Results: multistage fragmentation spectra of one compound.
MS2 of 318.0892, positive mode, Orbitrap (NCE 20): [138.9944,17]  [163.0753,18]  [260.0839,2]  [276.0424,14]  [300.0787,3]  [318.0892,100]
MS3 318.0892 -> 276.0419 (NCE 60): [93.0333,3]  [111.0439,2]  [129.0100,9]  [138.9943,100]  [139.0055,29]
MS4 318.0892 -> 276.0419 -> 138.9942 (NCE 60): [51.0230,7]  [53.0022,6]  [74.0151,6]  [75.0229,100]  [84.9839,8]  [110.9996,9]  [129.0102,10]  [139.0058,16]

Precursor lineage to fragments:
C17H17ClNO3+ -(C3H6)-> C14H11ClNO3+ -(C7H7NO2)-> C7H4ClO+
1. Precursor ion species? [M+H]+
2. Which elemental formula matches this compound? C17H16ClNO3
3. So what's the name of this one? 2-chloro-N-(6-propyl-1,3-benzodioxol-5-yl)benzamide
4. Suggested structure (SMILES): CCCc1cc2c(cc1NC(=O)c1ccccc1Cl)OCO2
